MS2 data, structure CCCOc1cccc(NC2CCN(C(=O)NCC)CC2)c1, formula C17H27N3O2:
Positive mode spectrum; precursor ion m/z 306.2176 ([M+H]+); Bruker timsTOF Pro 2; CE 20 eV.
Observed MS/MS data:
# mass/charge,RA
82.066,3
84.081,94
110.061,11
152.108,5
155.119,100
164.108,24
178.087,6
216.139,3
219.113,4
232.134,20
233.129,46
235.181,3
261.160,52
306.218,58
